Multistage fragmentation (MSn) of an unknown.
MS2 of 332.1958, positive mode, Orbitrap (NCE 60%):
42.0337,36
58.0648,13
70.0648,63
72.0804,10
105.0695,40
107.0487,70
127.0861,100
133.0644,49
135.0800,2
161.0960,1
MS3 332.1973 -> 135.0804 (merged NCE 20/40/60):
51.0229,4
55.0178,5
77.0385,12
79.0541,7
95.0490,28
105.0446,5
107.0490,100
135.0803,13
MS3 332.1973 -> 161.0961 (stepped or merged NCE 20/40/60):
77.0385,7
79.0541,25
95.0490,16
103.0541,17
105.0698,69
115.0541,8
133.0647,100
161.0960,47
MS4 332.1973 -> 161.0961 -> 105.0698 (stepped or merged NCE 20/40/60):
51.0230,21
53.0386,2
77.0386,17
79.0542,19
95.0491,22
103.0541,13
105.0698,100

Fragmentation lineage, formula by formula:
C18H26N3O3+ -(C9H15N3O2)-> C9H11O+
C18H26N3O3+ -(C7H13N3O2)-> C11H13O+ -(C3H4O)-> C8H9+
ADDUCT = [M+H]+
FORMULA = C18H25N3O3
SMILES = CCOc1ccc(C2CC2NC(=O)N2CC(=O)N(C)C(C)C2)cc1
